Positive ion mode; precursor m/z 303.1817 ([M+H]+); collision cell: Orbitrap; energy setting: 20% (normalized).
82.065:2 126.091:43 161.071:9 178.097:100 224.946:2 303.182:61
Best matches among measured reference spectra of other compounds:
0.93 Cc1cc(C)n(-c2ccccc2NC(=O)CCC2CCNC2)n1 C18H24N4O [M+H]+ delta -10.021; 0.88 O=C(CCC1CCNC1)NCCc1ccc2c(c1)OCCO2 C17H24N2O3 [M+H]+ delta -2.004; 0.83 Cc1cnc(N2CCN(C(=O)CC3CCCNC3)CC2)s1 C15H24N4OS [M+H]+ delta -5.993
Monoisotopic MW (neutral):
302.1743
Possible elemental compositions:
C8H24ClFN8O (-0.5 ppm), C16H22N4O2 (+0.5 ppm), C9H22N10S (-1.8 ppm); 11 CHNOPSFCl formulas within 5 ppm
Anyone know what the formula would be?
C16H22N4O2
SMILES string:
O=C(CCC1CCNC1)NCCn1c(=O)[nH]c2ccccc21
